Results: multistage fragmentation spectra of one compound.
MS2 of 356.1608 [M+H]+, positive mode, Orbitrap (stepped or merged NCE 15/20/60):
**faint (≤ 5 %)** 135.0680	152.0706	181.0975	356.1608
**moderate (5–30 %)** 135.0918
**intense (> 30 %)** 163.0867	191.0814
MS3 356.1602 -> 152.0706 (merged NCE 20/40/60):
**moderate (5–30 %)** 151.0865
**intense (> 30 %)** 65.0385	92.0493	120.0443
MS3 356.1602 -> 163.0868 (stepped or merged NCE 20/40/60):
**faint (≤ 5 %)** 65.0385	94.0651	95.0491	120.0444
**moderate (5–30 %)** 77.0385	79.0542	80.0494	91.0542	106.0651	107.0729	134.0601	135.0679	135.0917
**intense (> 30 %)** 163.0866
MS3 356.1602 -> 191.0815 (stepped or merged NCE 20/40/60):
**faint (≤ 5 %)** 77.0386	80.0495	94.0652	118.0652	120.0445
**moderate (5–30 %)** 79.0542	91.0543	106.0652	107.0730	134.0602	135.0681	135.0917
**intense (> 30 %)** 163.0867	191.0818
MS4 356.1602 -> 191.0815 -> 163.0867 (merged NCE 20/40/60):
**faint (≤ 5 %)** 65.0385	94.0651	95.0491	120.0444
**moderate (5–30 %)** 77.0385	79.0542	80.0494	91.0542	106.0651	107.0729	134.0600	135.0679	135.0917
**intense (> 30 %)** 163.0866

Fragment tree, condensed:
C19H22N3O4+ -(C10H11NO3)-> C9H11N2O+
C19H22N3O4+ -(C9H11NO2)-> C10H11N2O2+ -(CO)-> C9H11N2O+
Formula: C19H21N3O4
Smiles: C1CCc2cc(=O)n(CC(=O)NC(Cc3ccccc3)C(=O)O)nc2C1
